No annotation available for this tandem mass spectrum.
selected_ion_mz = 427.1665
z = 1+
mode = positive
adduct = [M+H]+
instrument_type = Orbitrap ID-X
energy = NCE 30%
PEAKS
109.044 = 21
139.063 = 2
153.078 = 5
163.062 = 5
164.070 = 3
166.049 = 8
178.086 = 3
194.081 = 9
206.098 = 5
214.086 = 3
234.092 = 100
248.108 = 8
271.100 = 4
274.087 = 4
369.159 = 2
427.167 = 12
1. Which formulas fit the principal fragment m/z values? 248.108 C14H15FNO2+; 234.092 C13H13FNO2+; 194.081 C10H12NO3+; 166.049 C8H8NO3+; 109.044 C7H6F+
2. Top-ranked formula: C23H23FN2O5
3. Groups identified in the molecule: amide, methoxy, benzene ring, pyridine, aryl fluoride
4. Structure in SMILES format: O=C(Cn1cc(OCc2ccccc2F)c(=O)cc1C)Nc1ccc(OC)cc1OC
